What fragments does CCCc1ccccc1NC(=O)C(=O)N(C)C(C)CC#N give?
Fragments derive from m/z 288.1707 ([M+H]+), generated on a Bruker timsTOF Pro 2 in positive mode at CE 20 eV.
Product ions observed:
DOMINANT (above 30% of base peak): 125.0714; 162.0919
INTERMEDIATE (5-30%): 68.0494; 99.0917; 134.0967; 136.1124; 146.0962; 221.1285; 247.1446; 288.1712
MINOR (below 5%): 118.0652; 144.0819
Collision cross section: 166.1
